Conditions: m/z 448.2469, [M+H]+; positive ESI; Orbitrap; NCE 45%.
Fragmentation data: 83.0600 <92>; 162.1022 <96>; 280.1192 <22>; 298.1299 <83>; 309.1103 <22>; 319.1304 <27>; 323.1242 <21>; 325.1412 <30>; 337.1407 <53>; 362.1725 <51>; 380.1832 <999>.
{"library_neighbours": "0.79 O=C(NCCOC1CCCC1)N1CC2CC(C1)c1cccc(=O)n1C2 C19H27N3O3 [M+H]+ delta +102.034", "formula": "C24H29N7O2", "fragments": "380.1832 C19H22N7O2+; 162.1022 C9H12N3+; 83.0600 C4H7N2+", "class": "Organoheterocyclic compounds > Diazinanes > Piperazines", "groups": "ketone, secondary amine, pyridine, piperazine, pyrimidine", "smiles": "CC(=O)c1c(C)c2cnc(Nc3ccc(N4CCNCC4)cn3)nc2n(C2CCCC2)c1=O", "name": "Palbociclib"}
